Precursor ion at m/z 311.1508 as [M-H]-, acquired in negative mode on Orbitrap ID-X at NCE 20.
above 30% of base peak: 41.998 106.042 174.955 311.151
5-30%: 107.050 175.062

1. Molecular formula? C17H20N4O2
2. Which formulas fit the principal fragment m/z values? 175.062 C8H7N4O-; 107.050 C7H7O-; 41.998 CNO-
3. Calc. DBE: 10
4. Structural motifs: amide, benzene ring
5. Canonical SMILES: CCOc1ccc(CC(=O)NC2CN(c3cnccn3)C2)cc1
